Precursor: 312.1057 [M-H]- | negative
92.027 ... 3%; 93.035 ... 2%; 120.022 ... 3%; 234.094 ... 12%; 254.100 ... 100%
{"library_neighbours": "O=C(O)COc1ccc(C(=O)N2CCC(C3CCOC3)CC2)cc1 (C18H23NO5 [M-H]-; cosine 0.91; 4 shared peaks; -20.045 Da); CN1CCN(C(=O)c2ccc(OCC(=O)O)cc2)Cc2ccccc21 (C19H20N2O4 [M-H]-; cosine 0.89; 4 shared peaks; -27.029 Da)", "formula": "C15H17F2NO4", "smiles": "c1(C(=O)N2CCC(C(F)F)CC2)ccc(OCC(=O)O)cc1", "instrument": "Bruker timsTOF Pro 2", "collision_energy": "40 eV", "ccs": "182.5"}
